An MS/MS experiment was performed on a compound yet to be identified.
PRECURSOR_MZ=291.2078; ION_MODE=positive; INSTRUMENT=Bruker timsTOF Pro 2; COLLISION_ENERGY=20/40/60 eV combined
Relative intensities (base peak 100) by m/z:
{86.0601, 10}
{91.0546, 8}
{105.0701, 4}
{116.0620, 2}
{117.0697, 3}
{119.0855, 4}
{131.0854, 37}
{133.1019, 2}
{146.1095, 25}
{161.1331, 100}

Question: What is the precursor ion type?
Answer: [M+H]+
Question: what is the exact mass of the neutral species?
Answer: 290.1994
Question: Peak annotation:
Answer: 161.1331 C12H17+, 146.1095 C11H14+, 131.0854 C10H11+
Question: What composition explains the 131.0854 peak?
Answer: C10H11+
Question: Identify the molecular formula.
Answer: C17H26N2O2
Question: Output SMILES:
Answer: CC(NC(=O)C1COCCN1)c1ccc(C(C)(C)C)cc1
